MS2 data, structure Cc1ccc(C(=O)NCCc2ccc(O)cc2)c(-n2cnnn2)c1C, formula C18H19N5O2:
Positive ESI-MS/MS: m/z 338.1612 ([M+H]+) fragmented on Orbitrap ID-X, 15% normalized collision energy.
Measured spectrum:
>30%: 293.129, 310.155, 173.071, 121.065 [C8H9O+], 190.097. <5%: 147.091.
